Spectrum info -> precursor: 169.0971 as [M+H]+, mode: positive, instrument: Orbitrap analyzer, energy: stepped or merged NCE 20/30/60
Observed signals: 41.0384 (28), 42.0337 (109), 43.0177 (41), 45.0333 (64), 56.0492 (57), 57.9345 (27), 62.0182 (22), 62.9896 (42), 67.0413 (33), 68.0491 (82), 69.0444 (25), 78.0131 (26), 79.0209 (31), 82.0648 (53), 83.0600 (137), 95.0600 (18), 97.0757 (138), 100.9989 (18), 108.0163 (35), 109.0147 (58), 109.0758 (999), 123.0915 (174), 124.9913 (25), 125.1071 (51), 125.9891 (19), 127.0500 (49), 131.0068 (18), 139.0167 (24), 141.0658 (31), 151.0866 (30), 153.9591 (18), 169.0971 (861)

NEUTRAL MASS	168.0899
FORMULA	C8H12N2O2
RDBE	4
SMILES	CC(CC(=O)O)c1cnn(C)c1
